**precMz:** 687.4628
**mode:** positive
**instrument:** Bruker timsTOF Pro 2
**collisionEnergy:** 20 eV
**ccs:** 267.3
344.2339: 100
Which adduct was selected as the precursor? [2M+H]+
Molecular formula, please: C20H29N3O2
Key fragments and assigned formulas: 344.2339 C20H30N3O2+
